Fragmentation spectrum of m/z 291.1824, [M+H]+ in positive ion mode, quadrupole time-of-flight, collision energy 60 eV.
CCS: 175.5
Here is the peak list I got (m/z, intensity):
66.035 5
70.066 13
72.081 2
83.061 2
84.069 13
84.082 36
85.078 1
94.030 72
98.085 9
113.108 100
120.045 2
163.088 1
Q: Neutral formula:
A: C15H22N4O2
Q: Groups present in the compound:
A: amide, tertiary amine, piperazine
Q: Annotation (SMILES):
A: CC(C(=O)NC1CC1)N1CCN(C(=O)c2ccc[nH]2)CC1
